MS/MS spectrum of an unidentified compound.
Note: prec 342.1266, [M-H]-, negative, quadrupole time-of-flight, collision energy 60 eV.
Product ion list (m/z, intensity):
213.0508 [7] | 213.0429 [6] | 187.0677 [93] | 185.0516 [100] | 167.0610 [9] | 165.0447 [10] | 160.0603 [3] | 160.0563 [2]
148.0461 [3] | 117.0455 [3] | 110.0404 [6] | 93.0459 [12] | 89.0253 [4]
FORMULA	C18H18FN3O3
SMILES	O=C(O)C1CCN(C(=O)c2cccnc2Nc2cccc(F)c2)CC1
